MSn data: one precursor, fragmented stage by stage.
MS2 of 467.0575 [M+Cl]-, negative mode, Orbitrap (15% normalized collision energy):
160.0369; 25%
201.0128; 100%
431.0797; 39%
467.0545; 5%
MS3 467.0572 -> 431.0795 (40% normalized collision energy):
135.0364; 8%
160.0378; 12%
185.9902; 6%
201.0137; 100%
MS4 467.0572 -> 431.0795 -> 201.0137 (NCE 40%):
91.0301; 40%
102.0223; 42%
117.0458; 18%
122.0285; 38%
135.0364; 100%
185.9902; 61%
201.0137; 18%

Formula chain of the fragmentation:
C17H16ClF4N4O3S- -(ClH)-> C17H15F4N4O3S- -(C10H9F3N2O)-> C7H6FN2O2S-
Formula	C17H16F4N4O3S
Smiles	N1(CCNC(=O)Nc2ccccc2C(F)(F)F)c2cc(F)ccc2N(C)S1(=O)=O
